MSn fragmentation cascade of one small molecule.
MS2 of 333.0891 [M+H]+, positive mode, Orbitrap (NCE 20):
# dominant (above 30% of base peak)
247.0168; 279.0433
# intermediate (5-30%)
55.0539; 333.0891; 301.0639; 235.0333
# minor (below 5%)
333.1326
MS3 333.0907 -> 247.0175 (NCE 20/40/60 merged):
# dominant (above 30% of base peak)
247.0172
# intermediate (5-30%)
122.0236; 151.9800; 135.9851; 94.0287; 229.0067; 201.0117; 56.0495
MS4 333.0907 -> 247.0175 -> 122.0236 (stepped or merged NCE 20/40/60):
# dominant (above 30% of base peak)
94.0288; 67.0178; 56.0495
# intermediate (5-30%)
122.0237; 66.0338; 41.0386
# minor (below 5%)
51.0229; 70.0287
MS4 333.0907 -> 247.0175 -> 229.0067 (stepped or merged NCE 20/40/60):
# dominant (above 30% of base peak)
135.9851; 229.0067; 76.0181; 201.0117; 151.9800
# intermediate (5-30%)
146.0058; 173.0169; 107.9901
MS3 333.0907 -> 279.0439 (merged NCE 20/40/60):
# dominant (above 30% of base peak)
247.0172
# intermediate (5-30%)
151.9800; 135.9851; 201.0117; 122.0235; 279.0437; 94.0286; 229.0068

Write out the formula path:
C16H17N2O4S+ -(C5H10O)-> C11H7N2O3S+ -(C5H3NOS)-> C6H4NO2+
C16H17N2O4S+ -(C5H10O)-> C11H7N2O3S+ -(H2O)-> C11H5N2O2S+
C16H17N2O4S+ -(C4H6)-> C12H11N2O4S+
Predicted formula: C16H16N2O4S
SMILES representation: COC(=O)c1ccsc1NC(=O)c1ccnc(OCC2CC2)c1
